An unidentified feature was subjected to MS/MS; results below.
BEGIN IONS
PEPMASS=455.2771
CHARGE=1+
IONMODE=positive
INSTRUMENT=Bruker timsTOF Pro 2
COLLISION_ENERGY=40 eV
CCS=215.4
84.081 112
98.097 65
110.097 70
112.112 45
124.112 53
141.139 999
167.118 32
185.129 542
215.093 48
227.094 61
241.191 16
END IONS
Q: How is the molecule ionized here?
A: [M+H]+
Q: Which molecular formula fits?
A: C24H34N6O3
Q: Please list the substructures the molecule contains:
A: tertiary amine, carbamate, benzene ring, piperidine, pyrimidine
Q: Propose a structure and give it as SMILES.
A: Cc1ccc2c(c1)c(=O)n(C)c1nnc(CN3CCCCC3C(C)NC(=O)OC(C)(C)C)n21
